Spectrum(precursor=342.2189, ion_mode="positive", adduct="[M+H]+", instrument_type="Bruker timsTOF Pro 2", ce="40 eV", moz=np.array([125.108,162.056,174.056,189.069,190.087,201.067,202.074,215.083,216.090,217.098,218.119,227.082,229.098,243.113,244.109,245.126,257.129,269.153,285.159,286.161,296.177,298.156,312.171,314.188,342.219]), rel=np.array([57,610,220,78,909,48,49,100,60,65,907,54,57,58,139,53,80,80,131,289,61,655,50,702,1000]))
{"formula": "C20H27N3O2", "smiles": "CCOc1cc2nccc(N3CC4CN(C)CC4C3)c2cc1OCC"}
